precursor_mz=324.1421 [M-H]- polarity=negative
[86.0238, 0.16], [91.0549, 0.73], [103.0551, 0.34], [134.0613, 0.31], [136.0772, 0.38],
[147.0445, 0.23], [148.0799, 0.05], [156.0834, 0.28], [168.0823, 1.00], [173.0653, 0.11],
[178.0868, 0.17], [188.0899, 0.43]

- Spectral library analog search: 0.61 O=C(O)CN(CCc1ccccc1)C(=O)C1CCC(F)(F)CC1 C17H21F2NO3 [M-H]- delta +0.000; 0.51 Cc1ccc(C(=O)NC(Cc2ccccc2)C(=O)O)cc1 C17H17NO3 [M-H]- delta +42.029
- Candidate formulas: C17H21F2NO3 (+1.3 ppm), C15H23F4NS (+2.0 ppm), C14H22F3NO4 (-2.2 ppm), C12H24FN3O4S (+6.8 ppm); 33 CHNOPSFCl formulas within 10 ppm
- Molecular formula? C17H21F2NO3
- Product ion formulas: 188.0899 C9H12F2NO-, 168.0823 C12H10N-, 136.0772 C8H10NO-, 103.0551 C8H7-, 91.0549 C7H7-
- Substructure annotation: carboxylic acid, amide, benzene ring
- Structure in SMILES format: CN(C(=O)C1CCC(F)(F)CC1)C(Cc1ccccc1)C(=O)O
- Which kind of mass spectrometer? Bruker timsTOF Pro 2
- Energy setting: 40 eV
- CCS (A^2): 174.9
